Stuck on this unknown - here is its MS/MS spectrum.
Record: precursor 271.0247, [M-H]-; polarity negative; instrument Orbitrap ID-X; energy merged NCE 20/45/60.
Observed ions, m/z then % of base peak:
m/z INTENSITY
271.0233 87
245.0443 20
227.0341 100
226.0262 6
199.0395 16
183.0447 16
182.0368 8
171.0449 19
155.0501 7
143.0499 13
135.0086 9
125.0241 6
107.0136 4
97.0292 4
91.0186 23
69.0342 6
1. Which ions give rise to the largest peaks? 227.0341 C13H7O4-; 226.0262 C13H6O4-; 199.0395 C12H7O3-; 183.0447 C12H7O2-; 182.0368 C12H6O2-
2. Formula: C14H8O6
3. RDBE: 11
4. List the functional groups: carboxylic acid; phenol; benzene ring
5. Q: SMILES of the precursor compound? O=C(O)c1cc(O)c2c(=O)c3cc(O)ccc3oc2c1
